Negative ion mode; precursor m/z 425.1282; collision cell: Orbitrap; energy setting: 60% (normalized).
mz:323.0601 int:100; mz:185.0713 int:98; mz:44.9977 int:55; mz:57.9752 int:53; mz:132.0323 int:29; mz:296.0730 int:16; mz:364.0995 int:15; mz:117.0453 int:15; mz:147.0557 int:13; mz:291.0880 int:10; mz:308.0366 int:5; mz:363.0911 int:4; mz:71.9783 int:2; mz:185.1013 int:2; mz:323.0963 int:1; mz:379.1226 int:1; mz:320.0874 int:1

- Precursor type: [M+HCOO]-
- Give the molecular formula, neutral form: C20H20N4O2S
- Formula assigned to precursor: C21H21N4O4S-
- Groups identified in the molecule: amide; methoxy; aniline nitrogen; benzene ring
- Proposed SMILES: COc1ccc(N(C)c2nnc(-c3ccc(NC(=O)C4CC4)cc3)s2)cc1
